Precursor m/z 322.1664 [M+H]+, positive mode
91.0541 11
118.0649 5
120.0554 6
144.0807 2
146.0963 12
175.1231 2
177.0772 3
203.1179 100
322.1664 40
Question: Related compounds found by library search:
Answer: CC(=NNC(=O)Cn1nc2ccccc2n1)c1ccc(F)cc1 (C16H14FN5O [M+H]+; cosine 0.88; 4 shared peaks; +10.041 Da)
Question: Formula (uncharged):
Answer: C18H19N5O
Question: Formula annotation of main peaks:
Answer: 203.1179 C12H15N2O+; 146.0963 C10H12N+; 91.0541 C7H7+
Question: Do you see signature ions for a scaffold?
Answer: 91.0541 = benzyl/tropylium
Question: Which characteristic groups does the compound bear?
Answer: amide, benzene ring
Question: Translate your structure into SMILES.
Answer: CCC(Cc1ccccc1)=NNC(=O)Cn1nc2ccccc2n1
Question: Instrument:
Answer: Orbitrap ID-X
Question: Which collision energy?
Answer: 20% (normalized)
